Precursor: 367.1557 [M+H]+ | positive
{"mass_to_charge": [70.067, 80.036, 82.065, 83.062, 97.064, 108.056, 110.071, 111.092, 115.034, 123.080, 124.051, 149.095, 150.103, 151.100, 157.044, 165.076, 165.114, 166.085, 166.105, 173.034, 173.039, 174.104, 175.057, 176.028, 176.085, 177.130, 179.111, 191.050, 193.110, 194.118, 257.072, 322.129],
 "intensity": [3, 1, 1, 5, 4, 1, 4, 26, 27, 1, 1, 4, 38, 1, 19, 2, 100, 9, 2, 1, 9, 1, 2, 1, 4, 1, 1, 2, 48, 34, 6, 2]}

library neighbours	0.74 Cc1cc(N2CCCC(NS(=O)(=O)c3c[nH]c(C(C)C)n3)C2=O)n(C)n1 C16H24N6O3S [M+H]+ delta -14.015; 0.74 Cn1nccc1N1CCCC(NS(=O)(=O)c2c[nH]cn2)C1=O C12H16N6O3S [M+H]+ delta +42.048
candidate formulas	C15H22N6O3S (+2.8 ppm), C9H25Cl2FN8O2 (+6.2 ppm), C18H24FN2O3P (-6.6 ppm), C15H24F6OS (+8.8 ppm), C12H24Cl2N8O (+9.3 ppm); 88 CHNOPSFCl formulas within 10 ppm
formula	C15H22N6O3S
fragments	193.110 C9H13N4O+; 165.114 C8H13N4+; 150.103 C8H12N3+
smiles	CCn1cc(S(=O)(=O)NC2CCCN(c3ccn(C)n3)C2=O)nc1C
instrument	Bruker timsTOF Pro 2
collision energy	40 eV
ccs	187.7
